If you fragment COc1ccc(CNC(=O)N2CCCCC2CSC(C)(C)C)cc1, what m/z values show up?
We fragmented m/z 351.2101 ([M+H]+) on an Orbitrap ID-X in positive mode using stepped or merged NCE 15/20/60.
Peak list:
Dominant, over 30%	121.065 [C8H9O+]
Intermediate, 5 to 30%	57.070 [C4H9+] 81.070 [C6H9+] 98.096 [C6H12N+] 132.084 [C6H14NS+] 141.102 [C7H13N2O+] 158.063 [C7H12NOS+] 188.147 [C10H22NS+] 261.160 [C15H21N2O2+] 295.148 [C15H23N2O2S+]
Minor, up to 5%	115.057 [C6H11S+] 351.210 [C19H31N2O2S+]
